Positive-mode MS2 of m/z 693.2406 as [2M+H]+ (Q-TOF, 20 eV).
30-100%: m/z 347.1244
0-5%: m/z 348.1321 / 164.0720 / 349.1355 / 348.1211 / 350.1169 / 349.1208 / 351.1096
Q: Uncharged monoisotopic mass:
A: 346.1163
Q: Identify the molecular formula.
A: C15H20F2N2O3S
Q: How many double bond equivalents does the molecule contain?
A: 6
Q: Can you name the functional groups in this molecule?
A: sulfone, urea, benzene ring, aryl fluoride
Q: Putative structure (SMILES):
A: C(CNC(=O)NCC1CCS(=O)(=O)CC1)c1c(F)cccc1F
Q: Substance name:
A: 3-[2-(2,6-difluorophenyl)ethyl]-1-[(1,1-dioxo-1lambda6-thian-4-yl)methyl]urea
